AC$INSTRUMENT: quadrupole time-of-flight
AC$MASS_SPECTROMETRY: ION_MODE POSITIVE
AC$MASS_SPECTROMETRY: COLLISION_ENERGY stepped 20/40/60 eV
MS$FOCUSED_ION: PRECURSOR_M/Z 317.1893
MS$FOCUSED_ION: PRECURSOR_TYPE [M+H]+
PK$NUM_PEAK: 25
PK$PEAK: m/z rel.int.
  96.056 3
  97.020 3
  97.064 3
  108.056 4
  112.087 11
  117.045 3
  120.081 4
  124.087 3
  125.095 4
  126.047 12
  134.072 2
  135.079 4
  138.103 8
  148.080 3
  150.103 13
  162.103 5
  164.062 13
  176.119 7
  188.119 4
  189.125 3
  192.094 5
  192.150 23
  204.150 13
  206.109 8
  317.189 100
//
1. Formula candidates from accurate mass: C16H21FN6 (+2.7 ppm), C11H27F2N4O2P (-6.2 ppm), C15H25FN2O4 (+6.9 ppm), C13H25FN6S (-8.0 ppm), C11H24N8OS (+8.4 ppm); 22 CHNOPSFCl formulas within 10 ppm
2. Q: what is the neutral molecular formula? C16H21FN6
3. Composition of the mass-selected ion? C16H22FN6+
4. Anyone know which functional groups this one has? pyrrolidine; pyrimidine; aryl fluoride
5. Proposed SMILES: Fc1cc(N2CC(c3nc(C(C)C)n[nH]3)C(C3CC3)C2)ncn1
